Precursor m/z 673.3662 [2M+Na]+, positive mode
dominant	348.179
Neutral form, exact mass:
325.1889
Best-fit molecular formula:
C17H27NO5
Fragmentation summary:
348.179 C17H27NNaO5+
Instrument:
Bruker timsTOF Pro 2
CE:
stepped 20/40/60 eV
CCS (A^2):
275.1
